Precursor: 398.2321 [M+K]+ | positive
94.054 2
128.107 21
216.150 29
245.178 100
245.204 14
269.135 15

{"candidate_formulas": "C20H33N5O (+1.2 ppm), C17H34FN5O2 (-2.0 ppm), C18H38N3O2P (-3.4 ppm), C19H38ClN3O (-3.9 ppm), C19H37NO5 (+4.9 ppm); 9 CHNOPSFCl formulas within 10 ppm", "formula": "C20H33N5O", "precursor_ion": "C20H33KN5O+", "smiles": "C1(c2nccc(N3CCCC3)n2)CCN(CC(O)CN(C)C2CC2)CC1", "instrument": "Bruker timsTOF Pro 2", "collision_energy": "stepped 20/40/60 eV", "ccs": "207.4"}
